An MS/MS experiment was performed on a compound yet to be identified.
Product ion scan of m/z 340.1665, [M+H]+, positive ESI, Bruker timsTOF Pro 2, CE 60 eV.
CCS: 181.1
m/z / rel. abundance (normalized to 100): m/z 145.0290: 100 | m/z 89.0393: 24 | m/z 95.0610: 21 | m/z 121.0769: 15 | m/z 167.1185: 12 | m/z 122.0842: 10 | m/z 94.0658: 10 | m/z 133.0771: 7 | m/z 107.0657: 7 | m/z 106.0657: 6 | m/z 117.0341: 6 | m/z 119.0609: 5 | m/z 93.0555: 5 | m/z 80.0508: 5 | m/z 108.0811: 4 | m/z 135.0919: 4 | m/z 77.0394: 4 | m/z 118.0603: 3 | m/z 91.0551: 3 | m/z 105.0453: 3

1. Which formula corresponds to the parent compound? C19H21N3O3
2. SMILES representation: Cn1nccc1C1OCCCC1CNC(=O)c1coc2ccccc12
